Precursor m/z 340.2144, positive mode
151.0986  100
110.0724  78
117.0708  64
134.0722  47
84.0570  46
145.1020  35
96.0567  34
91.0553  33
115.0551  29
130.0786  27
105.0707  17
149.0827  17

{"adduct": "[M+H]+", "candidate_formulas": "C16H26FN5O2 (+0.2 ppm), C17H30N3O2P (-1.3 ppm), C16H34FNOS2 (+1.6 ppm), C19H25N5O (+3.6 ppm), C11H29N7O3S (+5.5 ppm); 20 CHNOPSFCl formulas within 10 ppm", "formula": "C19H25N5O", "diagnostic_ions": "91.0553 = benzyl/tropylium", "smiles": "Cc1nnc2n1CC(C(=O)NCC1(C)Cc3ccccc3C1)N(C)C2", "instrument": "Bruker timsTOF Pro 2", "collision_energy": "60 eV", "ccs": "177.9"}
